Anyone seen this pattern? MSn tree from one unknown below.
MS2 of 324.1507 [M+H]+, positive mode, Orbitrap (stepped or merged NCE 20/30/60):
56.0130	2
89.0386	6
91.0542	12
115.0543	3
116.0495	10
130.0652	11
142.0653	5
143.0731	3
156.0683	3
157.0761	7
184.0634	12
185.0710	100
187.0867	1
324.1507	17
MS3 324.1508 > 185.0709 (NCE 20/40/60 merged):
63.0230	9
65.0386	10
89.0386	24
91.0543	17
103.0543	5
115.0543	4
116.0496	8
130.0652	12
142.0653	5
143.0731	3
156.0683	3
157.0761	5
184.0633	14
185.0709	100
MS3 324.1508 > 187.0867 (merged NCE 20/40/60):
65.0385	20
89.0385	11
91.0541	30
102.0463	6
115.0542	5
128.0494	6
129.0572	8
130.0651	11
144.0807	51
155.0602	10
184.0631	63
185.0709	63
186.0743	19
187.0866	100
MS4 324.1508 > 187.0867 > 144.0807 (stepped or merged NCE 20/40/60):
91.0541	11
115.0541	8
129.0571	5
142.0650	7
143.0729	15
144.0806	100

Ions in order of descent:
C19H19FN3O+ -(C8H10FN)-> C11H9N2O+
C19H19FN3O+ -(C8H8FN)-> C11H11N2O+ -(CHNO)-> C10H10N+
Formula	C19H18FN3O
Class	Organic oxygen compounds > Organooxygen compounds > Ethers
Smiles	Fc1ccccc1CCNCc1cccc(Oc2ncccn2)c1
